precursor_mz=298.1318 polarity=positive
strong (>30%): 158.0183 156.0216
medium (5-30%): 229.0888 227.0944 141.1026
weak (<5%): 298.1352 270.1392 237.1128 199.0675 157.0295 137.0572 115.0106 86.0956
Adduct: [M+H]+
What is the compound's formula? C14H20ClN3O2
Which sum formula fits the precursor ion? C14H21ClN3O2+
Which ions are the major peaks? 270.1392 C13H21ClN3O+, 227.0944 C11H16ClN2O+, 156.0216 C7H7ClNO+, 141.1026 C7H13N2O+, 86.0956 C5H12N+
What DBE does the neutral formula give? 6
2D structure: CCC1C(=O)NCCCN1Cc1cnc(OC)c(Cl)c1
Instrument: Bruker timsTOF Pro 2
Collision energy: 20 eV
CCS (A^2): 171.4
